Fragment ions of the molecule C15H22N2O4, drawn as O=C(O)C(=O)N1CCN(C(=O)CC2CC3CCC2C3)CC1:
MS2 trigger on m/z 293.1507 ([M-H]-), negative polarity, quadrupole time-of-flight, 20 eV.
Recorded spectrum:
166.123:6 221.166:100 265.156:10 293.151:8
Ion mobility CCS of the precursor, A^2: 182.3
